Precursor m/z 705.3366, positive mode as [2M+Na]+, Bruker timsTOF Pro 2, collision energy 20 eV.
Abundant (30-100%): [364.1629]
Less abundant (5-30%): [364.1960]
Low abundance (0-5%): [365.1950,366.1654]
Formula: C19H23N3O3
Fragments: 364.1629 C19H23N3NaO3+
